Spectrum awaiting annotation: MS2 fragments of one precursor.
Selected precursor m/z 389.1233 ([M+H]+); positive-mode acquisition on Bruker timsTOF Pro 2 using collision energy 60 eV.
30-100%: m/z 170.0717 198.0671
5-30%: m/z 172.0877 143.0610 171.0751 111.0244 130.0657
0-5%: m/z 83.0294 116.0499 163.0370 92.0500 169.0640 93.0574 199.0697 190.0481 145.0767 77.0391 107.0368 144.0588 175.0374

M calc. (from [M+H]+): 389.1233 - 1.0073 = 388.1160 Da
Accurate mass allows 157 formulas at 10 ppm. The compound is C19H15F3N4O2 (+3.4 ppm, 13 rings plus double bonds).
Sub-formulas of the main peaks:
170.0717 C10H8N3+, loss of C9H8F3NO2
116.0499 C8H6N+, loss of C11H10F3N3O2
92.0500 C6H6N+, loss of C13H10F3N3O2
The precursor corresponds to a C19H15F3N4O2 species with structure O=C(Nc1cccc(OCC(F)(F)F)c1)c1ccc(Nc2ncccn2)cc1.
